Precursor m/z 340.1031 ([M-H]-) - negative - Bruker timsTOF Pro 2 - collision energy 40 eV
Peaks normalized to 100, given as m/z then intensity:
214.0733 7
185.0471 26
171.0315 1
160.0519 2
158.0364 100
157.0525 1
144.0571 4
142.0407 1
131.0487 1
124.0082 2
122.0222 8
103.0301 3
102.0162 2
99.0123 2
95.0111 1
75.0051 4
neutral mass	341.1100
formula	C14H14F3N5O2
smiles	C(F)(F)(F)C1(OC)CN(C(=O)Nc2cnn(-c3ccncc3)c2)C1
name	3-methoxy-N-[1-(pyridin-4-yl)-1H-pyrazol-4-yl]-3-(trifluoromethyl)azetidine-1-carboxamide
